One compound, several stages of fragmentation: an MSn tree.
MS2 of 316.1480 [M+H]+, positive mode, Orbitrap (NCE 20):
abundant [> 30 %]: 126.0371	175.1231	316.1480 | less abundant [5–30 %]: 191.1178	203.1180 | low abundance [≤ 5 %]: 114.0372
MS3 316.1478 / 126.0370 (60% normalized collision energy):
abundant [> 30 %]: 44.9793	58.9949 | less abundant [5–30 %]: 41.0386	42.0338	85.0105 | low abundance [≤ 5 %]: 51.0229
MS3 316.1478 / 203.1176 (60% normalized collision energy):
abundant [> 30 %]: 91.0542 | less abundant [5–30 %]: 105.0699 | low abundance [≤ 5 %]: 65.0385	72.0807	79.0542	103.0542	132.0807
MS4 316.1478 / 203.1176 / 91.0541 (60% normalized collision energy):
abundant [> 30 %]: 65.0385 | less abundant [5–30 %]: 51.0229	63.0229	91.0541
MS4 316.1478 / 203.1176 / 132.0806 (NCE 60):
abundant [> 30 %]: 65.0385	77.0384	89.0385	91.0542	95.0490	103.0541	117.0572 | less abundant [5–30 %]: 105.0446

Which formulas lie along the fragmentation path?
C17H22N3OS+, minus C11H14N2O gives C6H8NS+
C17H22N3OS+, minus C5H7NS gives C12H15N2O+, minus C5H8N2O gives C7H7+
C17H22N3OS+, minus C5H7NS gives C12H15N2O+, minus C3H5NO gives C9H10N+
1. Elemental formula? C17H21N3OS
2. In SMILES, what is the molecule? Cc1nc(C)c(CN2CCN(Cc3ccccc3)C(=O)C2)s1
